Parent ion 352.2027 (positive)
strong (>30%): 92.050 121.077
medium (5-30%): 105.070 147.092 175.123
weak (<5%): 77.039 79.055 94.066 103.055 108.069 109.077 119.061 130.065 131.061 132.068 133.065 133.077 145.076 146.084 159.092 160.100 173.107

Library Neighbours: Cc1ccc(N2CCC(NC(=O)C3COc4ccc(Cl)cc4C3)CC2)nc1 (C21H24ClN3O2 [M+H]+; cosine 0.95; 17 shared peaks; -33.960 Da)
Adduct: [M+H]+
Candidate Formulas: C21H25N3O2 (+2.1 ppm), C17H31ClFNO3 (-6.3 ppm), C16H23F2N7 (-8.2 ppm); 32 CHNOPSFCl formulas within 10 ppm
Formula: C21H25N3O2
Precursor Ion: C21H26N3O2+
Rdbe: 11
Smiles: Cc1ccc(N2CCC(NC(=O)C3COc4ccccc4C3)CC2)nc1
Name: N-[1-(5-methylpyridin-2-yl)piperidin-4-yl]-3,4-dihydro-2H-1-benzopyran-3-carboxamide
Instrument: Bruker timsTOF Pro 2
Collision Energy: 60 eV
Ccs: 178.1
